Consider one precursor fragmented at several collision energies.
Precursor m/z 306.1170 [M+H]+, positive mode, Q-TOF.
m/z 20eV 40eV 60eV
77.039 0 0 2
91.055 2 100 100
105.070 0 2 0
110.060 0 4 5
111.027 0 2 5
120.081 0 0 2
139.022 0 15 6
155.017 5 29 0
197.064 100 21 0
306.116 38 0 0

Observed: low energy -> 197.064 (C10H13O2S+) base peak; high energy -> 91.055 (C7H7+) base peak.
Main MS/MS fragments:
197.064 C10H13O2S+, 155.017 C7H7O2S+, 139.022 C7H7OS+, 91.055 C7H7+
Composition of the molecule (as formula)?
C16H19NO3S
Can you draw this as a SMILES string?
Cc1cccc(S(=O)(=O)CCCOc2cccnc2C)c1
